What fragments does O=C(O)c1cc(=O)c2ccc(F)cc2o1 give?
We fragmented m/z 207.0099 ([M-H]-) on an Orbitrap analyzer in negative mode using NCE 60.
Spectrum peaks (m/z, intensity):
peak,Peak m/z,Rel. Int.
1,75.023,61
2,89.003,5
3,95.030,100
4,99.023,7
5,119.030,11
6,135.025,6
7,163.019,14
